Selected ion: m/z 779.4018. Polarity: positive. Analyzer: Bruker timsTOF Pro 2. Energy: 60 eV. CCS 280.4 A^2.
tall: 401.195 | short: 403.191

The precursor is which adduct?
[2M+Na]+
What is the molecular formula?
C22H26N4O2
For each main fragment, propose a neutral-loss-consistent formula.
401.195 C22H26N4NaO2+
